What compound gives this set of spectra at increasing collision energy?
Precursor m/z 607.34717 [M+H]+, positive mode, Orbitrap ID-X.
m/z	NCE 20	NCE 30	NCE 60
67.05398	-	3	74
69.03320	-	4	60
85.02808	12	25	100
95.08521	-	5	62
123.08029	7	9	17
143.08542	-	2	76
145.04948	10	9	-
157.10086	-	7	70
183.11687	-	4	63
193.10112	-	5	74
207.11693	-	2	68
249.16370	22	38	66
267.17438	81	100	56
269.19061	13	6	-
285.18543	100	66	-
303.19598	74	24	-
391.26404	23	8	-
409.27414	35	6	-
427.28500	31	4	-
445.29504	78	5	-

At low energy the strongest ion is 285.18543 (C19H25O2+), but at high energy 85.02808 (C4H5O2+) outgrows it.
{"fragments": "445.29504 C27H41O5+, 427.28500 C27H39O4+, 409.27414 C27H37O3+, 391.26404 C27H35O2+, 303.19598 C19H27O3+, 285.18543 C19H25O2+, 269.19061 C19H25O+, 267.17438 C19H23O+", "formula": "C33H50O10", "np_class": "Terpenoids > Steroids > Ergostane steroids", "name": "(1beta,3beta,9xi,11alpha,14xi)-1,3,11-Trihydroxyfurosta-5,20(22),25-trien-27-yl beta-D-glucopyranoside", "smiles": "C=C(CCC1=C(C)C2C(CC3C4CC=C5CC(O)CC(O)C5(C)C4C(O)CC32C)O1)COC1OC(CO)C(O)C(O)C1O", "main_genus": "Helleborus"}
